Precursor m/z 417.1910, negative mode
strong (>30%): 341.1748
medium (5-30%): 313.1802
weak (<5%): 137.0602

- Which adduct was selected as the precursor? [M+HCOO]-
- What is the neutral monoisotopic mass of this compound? 372.1937
- Which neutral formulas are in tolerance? C17H28F4O4 (+1.1 ppm), C20H30F2O2S (-1.8 ppm), C22H28O5 (-2.4 ppm), C17H32Cl2F2N2 (+4.7 ppm), C17H31F3O3S (-4.8 ppm); 34 CHNOPSFCl formulas within 5 ppm
- MolecularFormula: C22H28O5
- Which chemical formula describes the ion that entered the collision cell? C23H29O7-
- Determine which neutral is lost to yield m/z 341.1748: C2H4O3
- Compute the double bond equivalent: 9
- What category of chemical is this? Steroids and steroid derivatives / Hydroxysteroids
- Best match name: meprednisone
- What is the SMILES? CC1CC2C3CCC4=CC(=O)C=CC4(C)C3C(=O)CC2(C)C1(O)C(=O)CO
- Instrument: Orbitrap ID-X
- Which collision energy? NCE 15
